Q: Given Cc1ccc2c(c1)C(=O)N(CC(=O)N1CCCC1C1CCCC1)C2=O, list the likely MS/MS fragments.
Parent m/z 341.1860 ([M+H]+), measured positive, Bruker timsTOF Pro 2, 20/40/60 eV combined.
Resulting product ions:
BEGIN PEAKS
81.070 = 0.084
91.054 = 0.062
119.049 = 0.047
123.117 = 0.027
140.144 = 0.074
147.045 = 0.113
174.055 = 1.000
202.050 = 0.044
219.077 = 0.031
341.187 = 0.415
END PEAKS
CCS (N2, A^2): 183.2
